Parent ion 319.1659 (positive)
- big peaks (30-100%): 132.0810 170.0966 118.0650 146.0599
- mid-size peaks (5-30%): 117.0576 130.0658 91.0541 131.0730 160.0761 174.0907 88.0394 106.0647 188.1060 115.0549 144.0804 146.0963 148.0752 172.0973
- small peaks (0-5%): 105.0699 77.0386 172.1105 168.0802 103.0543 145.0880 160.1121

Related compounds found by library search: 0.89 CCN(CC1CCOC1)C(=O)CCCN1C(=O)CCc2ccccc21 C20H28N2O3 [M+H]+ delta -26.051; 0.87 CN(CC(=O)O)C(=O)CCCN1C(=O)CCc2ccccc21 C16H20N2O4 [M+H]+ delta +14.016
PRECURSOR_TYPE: [M+H]+
Formula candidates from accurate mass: C14H23FN2O5 (-1.5 ppm), C17H22N2O4 (+2.1 ppm), C18H18N6 (-2.1 ppm), C17H25ClF2O (+7.6 ppm), C16H25F2O2P (+8.2 ppm); 33 CHNOPSFCl formulas within 10 ppm
Formula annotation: C17H22N2O4
Give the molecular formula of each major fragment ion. 170.0966 C12H12N+; 146.0599 C9H8NO+; 132.0810 C9H10N+; 131.0730 C9H9N+; 130.0658 C9H8N+; 118.0650 C8H8N+; 117.0576 C8H7N+; 91.0541 C7H7+
2D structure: CN(CCC(=O)O)C(=O)CCCN1C(=O)CCc2ccccc21
Which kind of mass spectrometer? Bruker timsTOF Pro 2
Collision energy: 60 eV
CCS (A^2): 173.6
